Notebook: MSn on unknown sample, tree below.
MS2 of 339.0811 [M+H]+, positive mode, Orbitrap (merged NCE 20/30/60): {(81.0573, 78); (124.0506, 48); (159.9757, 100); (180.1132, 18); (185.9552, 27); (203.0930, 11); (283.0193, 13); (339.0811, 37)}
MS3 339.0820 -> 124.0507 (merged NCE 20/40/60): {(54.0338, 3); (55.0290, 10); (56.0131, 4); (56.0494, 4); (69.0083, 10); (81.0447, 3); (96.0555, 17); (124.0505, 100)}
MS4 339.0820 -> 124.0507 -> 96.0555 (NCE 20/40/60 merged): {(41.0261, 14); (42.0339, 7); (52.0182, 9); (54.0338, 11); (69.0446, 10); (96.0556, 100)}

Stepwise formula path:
C14H20BrN4O+ -(C9H14BrN)-> C5H6N3O+ -(CO)-> C4H6N3+
{"formula": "C14H19BrN4O", "smiles": "C(=O)(Nc1cc(C)n(C(C)CC)n1)c1cc(Br)cn1C"}
